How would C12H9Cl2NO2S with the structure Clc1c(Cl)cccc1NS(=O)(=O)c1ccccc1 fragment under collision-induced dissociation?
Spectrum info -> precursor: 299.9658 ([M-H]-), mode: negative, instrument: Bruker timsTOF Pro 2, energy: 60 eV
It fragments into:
high at m/z 93.034,159.973 [C6H4Cl2N-].
mid at m/z 77.039 [C6H5-],141.001 [C6H5O2S-],164.052.
low at m/z 160.038.
CCS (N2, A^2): 169.9
